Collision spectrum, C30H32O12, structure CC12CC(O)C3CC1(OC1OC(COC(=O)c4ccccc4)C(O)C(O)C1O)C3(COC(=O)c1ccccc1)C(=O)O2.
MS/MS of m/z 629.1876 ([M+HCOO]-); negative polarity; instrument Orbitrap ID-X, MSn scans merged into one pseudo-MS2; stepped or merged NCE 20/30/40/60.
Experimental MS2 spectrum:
44.9977=4 CHO2- | 77.0397=6 C6H5- | 121.0291=100 C7H5O2-
